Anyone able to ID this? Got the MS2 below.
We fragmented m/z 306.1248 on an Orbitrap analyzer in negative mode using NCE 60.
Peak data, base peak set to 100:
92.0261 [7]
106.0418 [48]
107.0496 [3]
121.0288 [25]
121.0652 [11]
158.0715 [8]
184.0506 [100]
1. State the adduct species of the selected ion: [M-H]-
2. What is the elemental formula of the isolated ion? C18H16N3O2-
3. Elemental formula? C18H17N3O2
4. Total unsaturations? 12
5. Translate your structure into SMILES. COc1cccc(CC(=O)Nc2ccc(-c3ccn[nH]3)cc2)c1
